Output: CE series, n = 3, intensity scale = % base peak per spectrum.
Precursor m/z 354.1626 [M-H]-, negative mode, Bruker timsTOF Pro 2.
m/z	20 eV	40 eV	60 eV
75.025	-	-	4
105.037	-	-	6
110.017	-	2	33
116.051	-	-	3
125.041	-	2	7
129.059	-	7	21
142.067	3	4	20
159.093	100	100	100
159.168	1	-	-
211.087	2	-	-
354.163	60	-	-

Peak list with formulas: 159.093 C10H11N2-; 129.059 C9H7N-. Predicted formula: C20H22FN3O2. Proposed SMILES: COc1ccc(C(C)NC(=O)NCCc2c[nH]c3ccccc23)cc1F.
